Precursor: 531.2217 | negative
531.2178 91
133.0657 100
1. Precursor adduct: [M+Cl]-
2. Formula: C22H40O12
3. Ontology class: Saccharolipids
4. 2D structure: O1C(COC(=O)CCCCCCC(C)C)C(O)C(O)C(O)C1OC1OC(CO)C(O)C(O)C1O
5. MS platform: Orbitrap ID-X
6. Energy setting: merged NCE 20/30/60
